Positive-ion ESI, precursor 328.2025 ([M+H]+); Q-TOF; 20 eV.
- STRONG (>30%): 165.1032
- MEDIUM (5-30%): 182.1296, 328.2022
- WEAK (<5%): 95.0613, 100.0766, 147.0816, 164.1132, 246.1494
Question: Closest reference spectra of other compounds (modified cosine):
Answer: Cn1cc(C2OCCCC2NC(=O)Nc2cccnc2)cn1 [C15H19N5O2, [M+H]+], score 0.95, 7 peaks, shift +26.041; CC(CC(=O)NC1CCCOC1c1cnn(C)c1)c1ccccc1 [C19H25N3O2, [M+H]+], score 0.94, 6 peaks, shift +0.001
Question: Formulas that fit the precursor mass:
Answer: C10H27FN7O2P (+1.3 ppm), C19H25N3O2 (+1.7 ppm), C17H30NO3P (-3.4 ppm), C11H29N5O4S (+3.7 ppm), C11H30ClN7S (-6.0 ppm); 27 CHNOPSFCl formulas within 10 ppm
Question: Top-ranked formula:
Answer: C19H25N3O2
Question: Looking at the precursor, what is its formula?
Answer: C19H26N3O2+
Question: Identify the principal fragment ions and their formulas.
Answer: 182.1296 C9H16N3O+, 165.1032 C9H13N2O+
Question: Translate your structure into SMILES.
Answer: O=C(CCCc1ccccc1)NC1CCCOC1c1cnn(C)c1
